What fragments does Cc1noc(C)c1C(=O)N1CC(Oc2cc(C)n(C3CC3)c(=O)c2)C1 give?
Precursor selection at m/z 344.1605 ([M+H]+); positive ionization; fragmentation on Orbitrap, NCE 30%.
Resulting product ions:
high (above 30% of base peak): [124.0390 [C6H6NO2+], 166.0860 [C9H12NO2+], 179.0813 [C9H11N2O2+], 344.1596 [C18H22N3O4+]]
mid (5-30%): [82.0285 [C4H4NO+], 137.0707 [C7H9N2O+], 178.0861 [C10H12NO2+], 204.1017 [C12H14NO2+], 289.1180]
low (below 5%): [57.0333 [C3H5O+], 123.0551 [C6H7N2O+], 149.0707 [C8H9N2O+]]
